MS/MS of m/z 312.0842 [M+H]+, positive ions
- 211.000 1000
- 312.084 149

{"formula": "C13H17N3O2S2", "fragments": "211.000 C8H7N2OS2+", "rdbe": "7", "smiles": "n1c(N(C)C)sc2cc(C(=O)NC3CCCOC3)sc12", "instrument": "Bruker timsTOF Pro 2", "collision_energy": "20 eV", "ccs": "170.2"}
